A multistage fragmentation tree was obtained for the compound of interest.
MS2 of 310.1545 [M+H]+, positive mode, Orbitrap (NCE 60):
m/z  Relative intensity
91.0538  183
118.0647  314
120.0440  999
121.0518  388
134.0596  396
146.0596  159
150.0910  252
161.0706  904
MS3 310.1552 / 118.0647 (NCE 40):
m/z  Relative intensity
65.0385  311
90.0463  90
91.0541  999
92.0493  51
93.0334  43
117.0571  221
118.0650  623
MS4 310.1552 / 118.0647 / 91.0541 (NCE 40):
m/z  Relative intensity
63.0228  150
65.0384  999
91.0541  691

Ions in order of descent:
C18H20N3O2+, minus C10H12N2O2 gives C8H8N+, minus CHN gives C7H7+
Q: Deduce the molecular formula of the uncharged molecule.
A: C18H19N3O2
Q: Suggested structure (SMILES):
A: c1ccc(N2CCN(c3nc4ccccc4o3)CC2)c(OC)c1
